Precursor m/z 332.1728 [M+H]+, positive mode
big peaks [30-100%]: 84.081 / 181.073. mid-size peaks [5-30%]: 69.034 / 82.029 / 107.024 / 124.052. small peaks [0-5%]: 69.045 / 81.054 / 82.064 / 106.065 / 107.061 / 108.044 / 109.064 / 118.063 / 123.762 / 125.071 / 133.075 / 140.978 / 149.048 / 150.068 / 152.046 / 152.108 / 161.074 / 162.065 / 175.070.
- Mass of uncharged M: 331.1644
- Which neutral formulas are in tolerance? C11H24F3N5OS (+0.5 ppm), C15H29Cl2F2N (+3.1 ppm), C16H21N5O3 (+3.3 ppm), C10H23F2N5O5 (-3.6 ppm), C9H26FN7OS2 (+9.3 ppm); 35 CHNOPSFCl formulas within 10 ppm
- MolecularFormula: C16H21N5O3
- For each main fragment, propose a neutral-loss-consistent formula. 181.073 C7H9N4O2+, 84.081 C5H10N+, 82.029 C4H4NO+
- Anyone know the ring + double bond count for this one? 9
- functional_groups: amide; nitrile; piperidine; pyrimidine
- Translate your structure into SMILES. Cn1c(NC2CCN(C(=O)C3CC3)CC2)c(C#N)c(=O)n(C)c1=O
- MS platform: Bruker timsTOF Pro 2
- Collision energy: 60 eV
- Collision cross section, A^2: 176.3
